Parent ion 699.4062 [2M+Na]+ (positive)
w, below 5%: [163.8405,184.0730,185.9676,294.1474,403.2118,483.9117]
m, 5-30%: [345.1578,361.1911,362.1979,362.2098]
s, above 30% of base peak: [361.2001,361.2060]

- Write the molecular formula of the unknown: C20H26N4O
- Fragment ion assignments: 361.2001 C20H26N4NaO+
- Present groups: urea; benzene ring; pyrazole
- SMILES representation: n1cc(C(C)N(C)C(=O)NC2CC3CCCc4cccc2c43)cn1C
- Which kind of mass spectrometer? Bruker timsTOF Pro 2
- CE: 40 eV
- Collision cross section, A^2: 260.2
